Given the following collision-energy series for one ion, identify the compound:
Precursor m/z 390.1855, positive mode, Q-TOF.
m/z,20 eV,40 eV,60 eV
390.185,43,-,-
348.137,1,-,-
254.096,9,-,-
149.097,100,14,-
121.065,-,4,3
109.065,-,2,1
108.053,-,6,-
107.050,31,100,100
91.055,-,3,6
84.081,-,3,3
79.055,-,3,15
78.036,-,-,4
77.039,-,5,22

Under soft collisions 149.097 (C10H13O+) leads; under hard collisions 107.050 (C7H7O+) leads.
{"adduct": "[M+H]+", "fragments": "149.097 C10H13O+, 107.050 C7H7O+, 79.055 C6H7+, 77.039 C6H5+", "formula": "C20H27N3O3S", "smiles": "CC(C)Oc1ccccc1CNc1ncccc1S(=O)(=O)N1CCCCC1"}
